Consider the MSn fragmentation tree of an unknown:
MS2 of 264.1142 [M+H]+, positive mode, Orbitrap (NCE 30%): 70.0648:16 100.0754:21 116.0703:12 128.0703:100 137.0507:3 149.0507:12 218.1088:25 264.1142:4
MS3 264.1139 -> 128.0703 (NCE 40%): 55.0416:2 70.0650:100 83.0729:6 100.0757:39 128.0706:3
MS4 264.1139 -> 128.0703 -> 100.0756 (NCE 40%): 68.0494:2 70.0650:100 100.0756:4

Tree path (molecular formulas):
C13H15FN3O2+ -(C7H5FN2)-> C6H10NO2+ -(CO)-> C5H10NO+
Formula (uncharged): C13H14FN3O2. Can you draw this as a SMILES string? c12nc(CN3CCCC3C(=O)O)[nH]c1cccc2F. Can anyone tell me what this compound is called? (2R)-1-[(4-fluoro-1H-1,3-benzodiazol-2-yl)methyl]pyrrolidine-2-carboxylic acid.
